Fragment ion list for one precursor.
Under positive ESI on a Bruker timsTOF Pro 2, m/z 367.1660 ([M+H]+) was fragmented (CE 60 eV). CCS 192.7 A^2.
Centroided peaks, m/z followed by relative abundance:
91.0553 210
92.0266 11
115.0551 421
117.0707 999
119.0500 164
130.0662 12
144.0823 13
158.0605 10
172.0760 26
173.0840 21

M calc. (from [M+H]+): 367.1660 - 1.0073 = 366.1587 Da
Mass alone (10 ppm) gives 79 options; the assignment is C21H22N2O4, error +2.1 ppm, RDBE 12.
My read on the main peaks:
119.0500 C8H7O+, loss of C13H16N2O3
91.0553 C7H7+, loss of C14H16N2O4
The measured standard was N-(2-hydroxypropyl)-3-{[5-(2-methylphenyl)-1,3-oxazol-2-yl]methoxy}benzamide (C21H22N2O4), SMILES Cc1ccccc1-c1cnc(COc2cccc(C(=O)NCC(C)O)c2)o1.
